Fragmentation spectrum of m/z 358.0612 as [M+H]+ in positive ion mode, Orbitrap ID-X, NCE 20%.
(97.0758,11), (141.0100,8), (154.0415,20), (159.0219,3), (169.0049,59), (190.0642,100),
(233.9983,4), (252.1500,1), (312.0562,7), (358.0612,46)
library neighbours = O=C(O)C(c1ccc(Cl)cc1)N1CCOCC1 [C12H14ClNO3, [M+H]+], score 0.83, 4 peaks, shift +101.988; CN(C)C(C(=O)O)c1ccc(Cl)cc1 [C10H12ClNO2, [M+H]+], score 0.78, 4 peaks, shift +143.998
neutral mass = 357.0550
candidate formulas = C10H14F2N3O7P (+0.5 ppm), C15H17ClNO5P (+1.8 ppm), C15H11N5O4S (+2.1 ppm), C14H16ClN3O4S (-3.0 ppm), C11H11N5O9 (-4.9 ppm); 68 CHNOPSFCl formulas within 5 ppm
formula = C14H16ClN3O4S
precursor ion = C14H17ClN3O4S+
fragments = 190.0642 C6H12N3O2S+; 169.0049 C8H6ClO2+; 154.0415 C8H9ClN+
smiles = Cc1cnn(C)c1S(=O)(=O)N(C)C(C(=O)O)c1ccccc1Cl
